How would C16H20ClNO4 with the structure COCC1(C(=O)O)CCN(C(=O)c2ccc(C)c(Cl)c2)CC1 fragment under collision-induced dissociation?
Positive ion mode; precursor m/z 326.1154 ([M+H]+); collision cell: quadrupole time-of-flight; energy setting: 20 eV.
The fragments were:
96.0821 5
124.0761 3
125.0158 2
128.1077 8
153.0108 100
156.1026 45
248.0842 7
280.1110 30
326.1160 81
